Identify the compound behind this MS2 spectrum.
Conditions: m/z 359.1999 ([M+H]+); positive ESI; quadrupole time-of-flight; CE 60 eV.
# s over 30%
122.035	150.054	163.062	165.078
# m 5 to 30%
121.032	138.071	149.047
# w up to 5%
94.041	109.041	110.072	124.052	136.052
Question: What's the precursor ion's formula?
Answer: C18H24FN6O+
Question: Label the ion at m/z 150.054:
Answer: C6H6N4O+
Question: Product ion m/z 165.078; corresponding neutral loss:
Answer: C11H15FN2
Question: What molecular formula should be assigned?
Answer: C18H23FN6O
Question: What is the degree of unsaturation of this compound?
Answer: 10
Question: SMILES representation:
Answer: CC1CN(C(=O)Nc2cnc(N(C)C)nc2)CCN1c1ccccc1F
